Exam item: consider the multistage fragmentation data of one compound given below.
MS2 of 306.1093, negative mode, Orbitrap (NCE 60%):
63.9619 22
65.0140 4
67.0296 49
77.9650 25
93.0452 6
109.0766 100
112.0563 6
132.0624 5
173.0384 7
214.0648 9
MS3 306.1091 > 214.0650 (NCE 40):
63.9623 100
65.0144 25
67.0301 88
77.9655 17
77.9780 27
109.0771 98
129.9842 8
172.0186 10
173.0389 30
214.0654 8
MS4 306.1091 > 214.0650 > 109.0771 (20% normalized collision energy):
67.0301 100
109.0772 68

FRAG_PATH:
C12H18F2N3O2S- -(C4H6F2)-> C8H12N3O2S- -(C2H3NO2S)-> C6H9N2-
What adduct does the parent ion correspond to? [M-H]-. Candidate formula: C12H19F2N3O2S. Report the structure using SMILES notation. CC(C)n1cc(S(=O)(=O)NC2CCC(F)(F)CC2)cn1.
